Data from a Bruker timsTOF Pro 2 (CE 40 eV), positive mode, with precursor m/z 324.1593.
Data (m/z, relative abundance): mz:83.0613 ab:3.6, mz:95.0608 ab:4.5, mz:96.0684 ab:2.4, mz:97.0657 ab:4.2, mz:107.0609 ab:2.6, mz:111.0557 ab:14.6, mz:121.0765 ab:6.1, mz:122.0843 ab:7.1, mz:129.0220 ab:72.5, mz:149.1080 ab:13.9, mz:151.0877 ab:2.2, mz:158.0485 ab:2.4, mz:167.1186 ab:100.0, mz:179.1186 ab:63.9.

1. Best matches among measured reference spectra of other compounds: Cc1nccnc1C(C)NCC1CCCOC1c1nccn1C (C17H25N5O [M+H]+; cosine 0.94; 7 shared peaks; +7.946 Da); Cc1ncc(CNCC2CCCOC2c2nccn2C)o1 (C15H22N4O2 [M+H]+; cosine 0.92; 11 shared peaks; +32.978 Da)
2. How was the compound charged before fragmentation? [M+H]+
3. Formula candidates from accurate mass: C10H19F2N7O3 (+0.9 ppm), C15H22ClN5O (+2.3 ppm), C14H22N5O2P (+2.8 ppm), C13H27ClN3O2P (-2.8 ppm), C10H22ClF4N5 (+6.3 ppm); 33 CHNOPSFCl formulas within 10 ppm
4. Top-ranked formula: C15H22ClN5O
5. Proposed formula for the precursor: C15H23ClN5O+
6. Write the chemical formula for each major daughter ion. 179.1186 C10H15N2O+; 167.1186 C9H15N2O+; 149.1080 C9H13N2+; 129.0220 C5H6ClN2+; 122.0843 C7H10N2+; 121.0765 C7H9N2+; 111.0557 C5H7N2O+; 95.0608 C5H7N2+
7. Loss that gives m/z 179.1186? C5H8ClN3
8. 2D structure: Cn1cc(Cl)c(CNCC2CCCOC2c2nccn2C)n1
